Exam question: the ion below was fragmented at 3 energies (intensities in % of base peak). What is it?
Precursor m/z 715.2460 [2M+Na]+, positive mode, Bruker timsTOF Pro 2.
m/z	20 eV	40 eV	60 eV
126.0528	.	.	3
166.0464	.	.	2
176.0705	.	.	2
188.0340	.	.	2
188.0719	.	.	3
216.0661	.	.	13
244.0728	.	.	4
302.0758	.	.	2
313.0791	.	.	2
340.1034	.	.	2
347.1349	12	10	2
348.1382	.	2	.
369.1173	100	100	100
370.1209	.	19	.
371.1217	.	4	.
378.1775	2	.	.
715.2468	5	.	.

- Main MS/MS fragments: 369.1173 C16H18N4NaO5+
- Based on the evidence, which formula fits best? C16H18N4O5
- Which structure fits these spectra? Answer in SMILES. Cc1c(C(=O)OCC(=O)N(C)C)nnn1-c1ccc2c(c1)OCCO2
